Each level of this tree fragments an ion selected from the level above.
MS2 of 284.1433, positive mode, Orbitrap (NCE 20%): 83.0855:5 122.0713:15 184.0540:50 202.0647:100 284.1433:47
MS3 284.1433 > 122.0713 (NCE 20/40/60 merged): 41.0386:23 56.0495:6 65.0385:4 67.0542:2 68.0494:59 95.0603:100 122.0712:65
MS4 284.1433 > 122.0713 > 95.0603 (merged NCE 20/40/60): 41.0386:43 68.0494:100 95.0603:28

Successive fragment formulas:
C13H22N3O2S+ -(C7H14O2S)-> C6H8N3+ -(CHN)-> C5H7N2+
Adduct: [M+H]+
Formula: C13H21N3O2S
Smiles: O=S(=O)(CCn1cc(C2CC2)nn1)C1CCCCC1
